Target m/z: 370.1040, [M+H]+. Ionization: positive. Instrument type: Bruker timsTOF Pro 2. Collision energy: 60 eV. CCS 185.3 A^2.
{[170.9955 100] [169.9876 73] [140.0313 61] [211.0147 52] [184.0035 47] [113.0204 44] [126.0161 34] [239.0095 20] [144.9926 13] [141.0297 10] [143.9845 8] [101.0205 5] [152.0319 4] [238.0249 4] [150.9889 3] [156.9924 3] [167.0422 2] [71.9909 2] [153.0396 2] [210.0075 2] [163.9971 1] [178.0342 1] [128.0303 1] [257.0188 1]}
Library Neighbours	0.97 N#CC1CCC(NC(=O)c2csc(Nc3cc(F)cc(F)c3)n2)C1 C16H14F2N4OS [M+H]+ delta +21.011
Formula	C16H17F2N3O3S
Smiles	COCC1CN(C(=O)c2csc(Nc3cc(F)cc(F)c3)n2)CCO1
